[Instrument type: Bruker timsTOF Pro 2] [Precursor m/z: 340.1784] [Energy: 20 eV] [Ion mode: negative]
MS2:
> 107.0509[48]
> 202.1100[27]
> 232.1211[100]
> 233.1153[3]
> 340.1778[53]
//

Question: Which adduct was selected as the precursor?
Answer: [M-H]-
Question: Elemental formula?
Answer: C18H23N5O2
Question: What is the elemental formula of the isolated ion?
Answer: C18H22N5O2-
Question: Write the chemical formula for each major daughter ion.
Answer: 232.1211 C11H14N5O-, 202.1100 C10H12N5-, 107.0509 C7H7O-
Question: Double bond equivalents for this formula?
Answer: 10
Question: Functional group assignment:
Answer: alcohol; benzene ring; pyrimidine
Question: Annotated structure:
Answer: Cc1cccc(OCC(O)CNc2cc(C(C)C)nc3ncnn23)c1
Question: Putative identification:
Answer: 1-(3-methylphenoxy)-3-{[5-(propan-2-yl)-[1,2,4]triazolo[1,5-a]pyrimidin-7-yl]amino}propan-2-ol
